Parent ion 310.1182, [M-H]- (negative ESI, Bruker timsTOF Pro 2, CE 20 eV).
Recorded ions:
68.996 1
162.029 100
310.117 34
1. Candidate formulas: C12H26ClN3S2 (-0.6 ppm), C15H16F3N3O (+3.0 ppm), C9H18F5N3O3 (-4.4 ppm), C9H19ClFN7O2 (-5.8 ppm); 35 CHNOPSFCl formulas within 10 ppm
2. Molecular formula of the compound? C15H16F3N3O
3. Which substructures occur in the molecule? alcohol; benzene ring; pyrimidine; trifluoromethyl
4. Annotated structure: CC(c1ccccc1)C(CO)Nc1nccc(C(F)(F)F)n1
5. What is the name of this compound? 3-phenyl-2-{[4-(trifluoromethyl)pyrimidin-2-yl]amino}butan-1-ol
